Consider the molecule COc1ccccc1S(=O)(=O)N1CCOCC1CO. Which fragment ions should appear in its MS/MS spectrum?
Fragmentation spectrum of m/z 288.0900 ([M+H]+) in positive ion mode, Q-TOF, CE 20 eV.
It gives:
| mz | I(rel) | ion |
| ----- | ----- | ----- |
| 171.0117 | 1000 | C7H7O3S+ |
| 100.0765 | 639 | C5H10NO+ |
| 214.0538 | 617 | C9H12NO3S+ |
| 288.0908 | 418 | C12H18NO5S+ |
| 270.0803 | 349 | C12H16NO4S+ |
| 109.0657 | 80 | C7H9O+ |
| 123.0449 | 76 |  |
| 180.0333 | 63 | C5H10NO4S+ |
